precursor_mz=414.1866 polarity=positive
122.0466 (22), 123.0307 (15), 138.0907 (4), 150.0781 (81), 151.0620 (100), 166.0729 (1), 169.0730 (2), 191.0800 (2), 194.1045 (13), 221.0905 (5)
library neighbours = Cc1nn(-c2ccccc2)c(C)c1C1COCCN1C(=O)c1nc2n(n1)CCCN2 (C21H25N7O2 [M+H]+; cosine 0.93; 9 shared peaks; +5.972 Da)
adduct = [M+H]+
candidate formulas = C17H22F3N7O2 (+1.5 ppm), C16H33Cl2N5OS (+2.5 ppm), C22H30ClF2NS (+9.1 ppm); 110 CHNOPSFCl formulas within 10 ppm
formula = C17H22F3N7O2
fragments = 151.0620 C6H7N4O+; 123.0307 C4H3N4O+; 122.0466 C4H4N5+
smiles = c12nc(C(=O)N3CCOCC3c3c(C)nn(CC(F)(F)F)c3C)nn1CCCN2
instrument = Bruker timsTOF Pro 2
collision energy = 60 eV
ccs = 186.3
